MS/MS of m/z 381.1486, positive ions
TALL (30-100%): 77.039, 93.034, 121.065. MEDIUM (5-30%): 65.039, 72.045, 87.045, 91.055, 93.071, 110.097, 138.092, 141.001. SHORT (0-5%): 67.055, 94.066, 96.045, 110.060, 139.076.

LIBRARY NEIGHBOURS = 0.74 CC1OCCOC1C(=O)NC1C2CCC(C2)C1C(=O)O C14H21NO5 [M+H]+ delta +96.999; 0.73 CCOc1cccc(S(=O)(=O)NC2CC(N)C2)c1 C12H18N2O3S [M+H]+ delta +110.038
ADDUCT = [M+H]+
CANDIDATE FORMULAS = C18H24N2O5S (+1.9 ppm), C14H24N2O10 (-4.7 ppm), C14H17F5N6O (+7.7 ppm), C14H28Cl2F2N2O3 (-8.4 ppm); 117 CHNOPSFCl formulas within 10 ppm
FORMULA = C18H24N2O5S
RDBE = 8
SMILES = COC(=O)C1C2CCC(C2)C1NC(=O)C(C)NS(=O)(=O)c1ccccc1
NAME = methyl (1RS,2SR,3RS,4SR)-3-[(2S)-2-benzenesulfonamidopropanamido]bicyclo[2.2.1]heptane-2-carboxylate
INSTRUMENT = Bruker timsTOF Pro 2
COLLISION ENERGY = 60 eV
CCS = 190.1
